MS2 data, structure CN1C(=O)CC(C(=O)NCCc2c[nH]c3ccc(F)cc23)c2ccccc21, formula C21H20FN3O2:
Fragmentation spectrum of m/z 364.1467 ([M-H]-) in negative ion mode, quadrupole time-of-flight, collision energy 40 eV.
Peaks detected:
# w, below 5%
142.0663 145.0525 147.0486
# m, 5-30%
103.0552 132.0817 177.0831 186.0557 203.0826 364.1455
# s, above 30% of base peak
130.0662 158.0610 160.0769
